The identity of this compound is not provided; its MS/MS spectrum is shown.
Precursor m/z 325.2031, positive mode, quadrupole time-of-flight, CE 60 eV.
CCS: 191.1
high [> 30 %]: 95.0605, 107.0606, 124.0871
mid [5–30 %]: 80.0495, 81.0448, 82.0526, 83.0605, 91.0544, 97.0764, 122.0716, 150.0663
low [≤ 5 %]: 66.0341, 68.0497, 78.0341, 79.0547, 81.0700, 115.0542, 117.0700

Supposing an [M+H]+ ion, M works out to 325.2031 - 1.0073 = 324.1958 Da.
There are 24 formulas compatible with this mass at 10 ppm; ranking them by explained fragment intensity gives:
C16H25FN4O2 -1.0 ppm, 100%
C19H24N4O +2.5 ppm, 100%
C12H21FN10 +7.3 ppm, 100%
C12H21FN10 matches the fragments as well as C19H24N4O; still, the formula is C19H24N4O (+2.5 ppm, RDBE 10).
Given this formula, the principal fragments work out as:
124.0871 C6H10N3+, loss of C13H15NO
122.0716 C6H8N3+, loss of C13H17NO
107.0606 C6H7N2+, loss of C13H18N2O
95.0605 C5H7N2+, loss of C14H18N2O
91.0544 C7H7+, loss of C12H18N4O; benzyl/tropylium
Product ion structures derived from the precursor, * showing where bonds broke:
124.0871 *NCc1ccnc(C)n1
122.0716 *NCc1ccnc(C)n1
107.0606 *Cc1ccnc(C)n1
95.0605 *c1ccnc(C)n1
Compound: 3-[(2-methylpyrimidin-4-yl)methyl]-1-(4-phenylcyclohexyl)urea. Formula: C19H24N4O. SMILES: c1ccccc1C1CCC(NC(=O)NCc2ccnc(C)n2)CC1.
Any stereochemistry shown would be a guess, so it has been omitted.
